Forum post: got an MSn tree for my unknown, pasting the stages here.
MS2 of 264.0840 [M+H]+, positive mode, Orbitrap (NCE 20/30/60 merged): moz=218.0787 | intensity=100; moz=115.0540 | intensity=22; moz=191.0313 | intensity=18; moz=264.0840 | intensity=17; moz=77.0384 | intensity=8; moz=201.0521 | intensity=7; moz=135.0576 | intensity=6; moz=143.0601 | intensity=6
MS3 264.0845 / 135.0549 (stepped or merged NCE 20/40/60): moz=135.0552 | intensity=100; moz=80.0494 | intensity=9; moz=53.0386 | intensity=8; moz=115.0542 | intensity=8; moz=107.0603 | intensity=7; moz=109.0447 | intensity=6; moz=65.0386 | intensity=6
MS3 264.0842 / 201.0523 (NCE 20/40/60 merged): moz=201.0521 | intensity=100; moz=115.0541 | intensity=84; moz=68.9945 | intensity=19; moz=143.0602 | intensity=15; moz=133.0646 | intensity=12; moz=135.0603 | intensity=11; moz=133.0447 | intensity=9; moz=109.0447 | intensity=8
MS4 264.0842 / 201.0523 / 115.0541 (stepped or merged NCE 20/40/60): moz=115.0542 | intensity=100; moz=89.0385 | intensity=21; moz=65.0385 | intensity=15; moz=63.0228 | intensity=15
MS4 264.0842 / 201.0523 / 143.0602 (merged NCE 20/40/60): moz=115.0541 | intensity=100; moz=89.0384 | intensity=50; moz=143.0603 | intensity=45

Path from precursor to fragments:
C11H13F3NO3+, minus CH5NO2 gives C10H8F3O+, minus CHF3O gives C9H7+
1. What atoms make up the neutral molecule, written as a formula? C11H12F3NO3
2. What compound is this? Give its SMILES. CC(N)(Cc1ccc(OC(F)(F)F)cc1)C(=O)O
